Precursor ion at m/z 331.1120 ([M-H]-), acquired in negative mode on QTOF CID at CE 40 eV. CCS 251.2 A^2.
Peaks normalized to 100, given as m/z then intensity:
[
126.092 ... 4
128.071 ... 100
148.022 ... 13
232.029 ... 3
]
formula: C17H20N2O3S
smiles: c12ccccc1nc(CCCC(=O)N1CCCCC1C(=O)O)s2
